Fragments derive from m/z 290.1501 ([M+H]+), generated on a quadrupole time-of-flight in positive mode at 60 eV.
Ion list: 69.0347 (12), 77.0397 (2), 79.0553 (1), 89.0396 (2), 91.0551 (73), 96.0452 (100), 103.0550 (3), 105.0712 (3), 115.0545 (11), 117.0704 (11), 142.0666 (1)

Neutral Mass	289.1426
Precursor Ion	C15H20N3O3+
Fragments	117.0704 C9H9+, 115.0545 C9H7+, 103.0550 C8H7+, 96.0452 C5H6NO+, 91.0551 C7H7+
Diagnostic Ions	91.0551 = benzyl/tropylium
Formula	C15H19N3O3
Rdbe	8
Groups	alcohol; urea; benzene ring
Smiles	Cc1ocnc1CNC(=O)NC(CO)Cc1ccccc1
Name	1-[(2S)-1-hydroxy-3-phenylpropan-2-yl]-3-[(5-methyl-1,3-oxazol-4-yl)methyl]urea
